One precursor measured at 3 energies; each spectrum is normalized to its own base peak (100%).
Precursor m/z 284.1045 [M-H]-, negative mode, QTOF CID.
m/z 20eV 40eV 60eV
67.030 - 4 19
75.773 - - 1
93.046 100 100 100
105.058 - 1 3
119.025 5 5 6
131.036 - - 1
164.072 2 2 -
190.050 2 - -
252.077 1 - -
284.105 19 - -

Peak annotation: 93.046 C5H5N2-
Chemical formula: C15H15N3O3
Proposed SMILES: COC(=O)c1ccc(C)c(NC(=O)Cc2cncnc2)c1
